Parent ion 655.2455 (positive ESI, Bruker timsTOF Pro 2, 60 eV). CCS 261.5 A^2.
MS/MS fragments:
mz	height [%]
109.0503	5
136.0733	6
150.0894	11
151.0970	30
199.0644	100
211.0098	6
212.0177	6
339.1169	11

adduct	[2M+Na]+
formula	C14H24N2O2S2
name	N-(2-methylpropyl)-2-{[2-(propan-2-yl)-1,3-thiazol-4-yl]methanesulfinyl}propanamide
smiles	CC(C)CNC(=O)C(C)S(=O)Cc1csc(C(C)C)n1
